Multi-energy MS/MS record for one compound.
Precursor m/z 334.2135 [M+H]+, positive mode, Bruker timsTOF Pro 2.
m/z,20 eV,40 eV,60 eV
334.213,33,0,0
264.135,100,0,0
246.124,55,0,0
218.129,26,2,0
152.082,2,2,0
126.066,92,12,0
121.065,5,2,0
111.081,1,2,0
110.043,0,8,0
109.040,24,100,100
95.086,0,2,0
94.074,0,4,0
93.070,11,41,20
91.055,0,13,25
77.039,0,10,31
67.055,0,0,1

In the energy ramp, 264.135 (C13H18N3O3+) starts as the base peak and 109.040 (C5H5N2O+) ends as it.
Q: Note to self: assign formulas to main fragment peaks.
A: 264.135 C13H18N3O3+, 246.124 C13H16N3O2+, 218.129 C12H16N3O+, 126.066 C5H8N3O+, 109.040 C5H5N2O+, 93.070 C7H9+, 91.055 C7H7+, 77.039 C6H5+
Q: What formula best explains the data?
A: C18H27N3O3
Q: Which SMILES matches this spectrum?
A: CCC(CC)n1nc(C)cc1C(=O)NC1CC2CC(C(=O)O)CC21
Q: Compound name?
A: 6-[3-methyl-1-(pentan-3-yl)-1H-pyrazole-5-amido]bicyclo[3.2.0]heptane-3-carboxylic acid
